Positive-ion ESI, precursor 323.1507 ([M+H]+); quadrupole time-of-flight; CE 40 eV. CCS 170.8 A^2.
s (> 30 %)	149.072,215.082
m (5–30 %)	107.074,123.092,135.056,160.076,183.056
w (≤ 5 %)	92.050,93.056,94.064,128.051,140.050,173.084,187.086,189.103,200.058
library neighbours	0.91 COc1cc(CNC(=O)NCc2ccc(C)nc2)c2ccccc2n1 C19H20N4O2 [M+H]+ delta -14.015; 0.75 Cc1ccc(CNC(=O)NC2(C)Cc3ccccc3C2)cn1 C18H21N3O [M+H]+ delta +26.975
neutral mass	322.1430
formula	C18H18N4O2
precursor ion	C18H19N4O2+
smiles	COc1cc(CNC(=O)NCc2cccnc2)c2ccccc2n1
